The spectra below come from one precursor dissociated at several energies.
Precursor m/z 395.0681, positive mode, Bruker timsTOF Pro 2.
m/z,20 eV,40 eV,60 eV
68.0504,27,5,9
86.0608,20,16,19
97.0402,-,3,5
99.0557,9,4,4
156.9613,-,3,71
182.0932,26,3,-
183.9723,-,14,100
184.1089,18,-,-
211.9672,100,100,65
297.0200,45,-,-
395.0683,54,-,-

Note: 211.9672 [C9H4Cl2NO+] is the top peak at low CE, replaced by 183.9723 [C8H4Cl2N+] once the energy is high.
{"adduct": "[M+H]+", "fragments": "297.0200 C13H11Cl2N2O2+, 211.9672 C9H4Cl2NO+, 184.1089 C8H14N3O2+, 183.9723 C8H4Cl2N+, 182.0932 C8H12N3O2+, 86.0608 C4H8NO+, 68.0504 C4H6N+", "formula": "C17H16Cl2N4O3", "smiles": "CCc1nnc(C2CC(O)CN2C(=O)c2[nH]c3ccc(Cl)cc3c2Cl)o1", "name": "(3R,5R)-1-(3,5-dichloro-1H-indole-2-carbonyl)-5-(5-ethyl-1,3,4-oxadiazol-2-yl)pyrrolidin-3-ol"}
